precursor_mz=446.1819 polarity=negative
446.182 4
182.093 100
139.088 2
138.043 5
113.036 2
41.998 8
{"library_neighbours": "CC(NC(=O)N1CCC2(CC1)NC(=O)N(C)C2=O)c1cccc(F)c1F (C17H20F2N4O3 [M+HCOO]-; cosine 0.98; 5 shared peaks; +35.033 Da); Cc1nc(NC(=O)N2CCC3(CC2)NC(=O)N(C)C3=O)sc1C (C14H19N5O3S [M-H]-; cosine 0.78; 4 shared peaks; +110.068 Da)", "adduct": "[M-H]-", "candidate_formulas": "C18H30ClN5O6 (+1.6 ppm), C22H33ClF2NO2P (-3.1 ppm), C24H25N5O4 (-3.3 ppm); 78 CHNOPSFCl formulas within 5 ppm", "formula": "C24H25N5O4", "precursor_ion": "C24H24N5O4-", "fragments": "182.093 C8H12N3O2-, 138.043 C6H6N2O2-, 41.998 CNO-", "groups": "amide, imide, urea, benzene ring, piperidine", "smiles": "CN1C(=O)NC2(CCN(C(=O)Nc3cccc(C(=O)N4CCc5ccccc54)c3)CC2)C1=O", "instrument": "Orbitrap ID-X", "collision_energy": "NCE 15/20/30/60 merged"}
